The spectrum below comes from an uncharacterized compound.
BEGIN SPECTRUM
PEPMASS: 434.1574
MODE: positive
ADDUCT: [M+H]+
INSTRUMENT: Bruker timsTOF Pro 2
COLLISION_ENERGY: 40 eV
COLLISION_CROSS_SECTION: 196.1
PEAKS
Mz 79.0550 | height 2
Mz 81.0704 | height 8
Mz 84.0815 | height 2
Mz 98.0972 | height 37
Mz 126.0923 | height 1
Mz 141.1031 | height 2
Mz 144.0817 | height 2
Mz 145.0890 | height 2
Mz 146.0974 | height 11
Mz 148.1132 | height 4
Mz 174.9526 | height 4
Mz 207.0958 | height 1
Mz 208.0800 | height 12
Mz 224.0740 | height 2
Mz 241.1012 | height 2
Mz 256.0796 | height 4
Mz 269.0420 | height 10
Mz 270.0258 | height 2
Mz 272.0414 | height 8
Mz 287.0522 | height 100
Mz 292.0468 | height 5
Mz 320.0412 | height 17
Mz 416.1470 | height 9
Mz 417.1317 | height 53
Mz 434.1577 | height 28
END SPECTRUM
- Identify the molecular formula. C21H27N3O3S2
- SMILES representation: Cc1cccc2c1CN(S(=O)(=O)c1ccsc1C(=O)NCC1CCCCN1)CC2
